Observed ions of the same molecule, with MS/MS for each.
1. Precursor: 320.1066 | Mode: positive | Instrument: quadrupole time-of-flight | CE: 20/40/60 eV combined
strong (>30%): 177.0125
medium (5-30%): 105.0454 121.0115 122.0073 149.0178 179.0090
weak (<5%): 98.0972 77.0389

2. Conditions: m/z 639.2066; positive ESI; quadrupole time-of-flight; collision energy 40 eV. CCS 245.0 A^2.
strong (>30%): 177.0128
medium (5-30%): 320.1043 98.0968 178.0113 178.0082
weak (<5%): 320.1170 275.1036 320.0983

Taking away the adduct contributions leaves 319.0993 from 320.1066 as [M+H]+; 319.0997 from 639.2066 as [2M+H]+.
What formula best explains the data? C15H17N3O3S
Label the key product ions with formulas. from the [2M+H]+ precursor, 177.0128 C8H5N2OS+; 98.0968 C6H12N+
In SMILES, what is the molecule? CC1CCN(C(=O)c2ccc(-c3cc[nH]n3)s2)C(C(=O)O)C1
Library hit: 4-methyl-1-[5-(1H-pyrazol-3-yl)thiophene-2-carbonyl]piperidine-2-carboxylic acid
